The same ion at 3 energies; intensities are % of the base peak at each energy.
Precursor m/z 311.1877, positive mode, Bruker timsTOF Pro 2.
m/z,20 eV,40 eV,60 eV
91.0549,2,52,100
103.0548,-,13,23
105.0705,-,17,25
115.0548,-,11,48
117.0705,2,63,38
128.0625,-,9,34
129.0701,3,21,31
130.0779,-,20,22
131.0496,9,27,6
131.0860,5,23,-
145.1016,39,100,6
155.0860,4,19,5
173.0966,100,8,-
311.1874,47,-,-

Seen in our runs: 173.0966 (C12H13O+) tops the low-energy scan, 91.0549 (C7H7+) tops the high-energy scan.
1. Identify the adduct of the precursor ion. [M+H]+
2. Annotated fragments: 173.0966 C12H13O+, 155.0860 C12H11+, 145.1016 C11H13+, 131.0860 C10H11+, 131.0496 C9H7O+, 130.0779 C10H10+, 129.0701 C10H9+, 128.0625 C10H8+
3. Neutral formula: C18H22N4O
4. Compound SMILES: O=C(N1CCC(c2nnc[nH]2)C1)C1(CCc2ccccc2)CC1
